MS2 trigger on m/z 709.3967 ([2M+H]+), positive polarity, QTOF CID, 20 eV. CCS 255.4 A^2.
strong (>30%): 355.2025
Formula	C21H26N2O3
Fragments	355.2025 C21H27N2O3+
